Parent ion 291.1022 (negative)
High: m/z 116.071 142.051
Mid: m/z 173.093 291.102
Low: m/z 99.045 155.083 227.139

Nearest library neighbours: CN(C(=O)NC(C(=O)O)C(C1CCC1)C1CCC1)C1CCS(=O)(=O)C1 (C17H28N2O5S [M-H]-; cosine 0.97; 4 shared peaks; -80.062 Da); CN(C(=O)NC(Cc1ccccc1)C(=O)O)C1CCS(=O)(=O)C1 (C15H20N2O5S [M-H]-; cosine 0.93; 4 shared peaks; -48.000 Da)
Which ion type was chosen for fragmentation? [M-H]-
Which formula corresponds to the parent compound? C11H20N2O5S
Fragment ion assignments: 173.093 C7H13N2O3-, 142.051 C6H8NO3-, 116.071 C5H10NO2-
Compound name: (2R)-2-{[(1,1-dioxo-1lambda6-thiolan-3-yl)(methyl)carbamoyl]amino}-3-methylbutanoic acid
In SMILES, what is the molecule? CC(C)C(NC(=O)N(C)C1CCS(=O)(=O)C1)C(=O)O
MS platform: Bruker timsTOF Pro 2
Which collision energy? 20 eV
CCS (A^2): 183.6
